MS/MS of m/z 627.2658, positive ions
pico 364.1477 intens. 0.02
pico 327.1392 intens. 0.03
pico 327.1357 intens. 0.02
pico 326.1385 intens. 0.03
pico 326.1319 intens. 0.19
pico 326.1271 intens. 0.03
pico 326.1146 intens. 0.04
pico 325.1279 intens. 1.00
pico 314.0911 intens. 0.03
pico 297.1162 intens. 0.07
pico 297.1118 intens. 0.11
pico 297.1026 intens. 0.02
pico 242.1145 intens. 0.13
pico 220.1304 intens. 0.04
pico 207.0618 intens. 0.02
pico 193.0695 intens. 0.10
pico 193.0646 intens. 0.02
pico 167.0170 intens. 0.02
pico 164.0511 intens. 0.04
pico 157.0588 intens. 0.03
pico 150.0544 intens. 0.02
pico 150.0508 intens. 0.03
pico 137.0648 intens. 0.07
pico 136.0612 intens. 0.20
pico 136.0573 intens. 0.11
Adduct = [2M+Na]+
Formula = C15H18N4O3
Groups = amide, phenol, methoxy, benzene ring
Smiles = c12cccc(O)c1CCC2NC(=O)c1cn(CCOC)nn1
Instrument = Bruker timsTOF Pro 2
Collision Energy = 60 eV
Ccs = 258.8
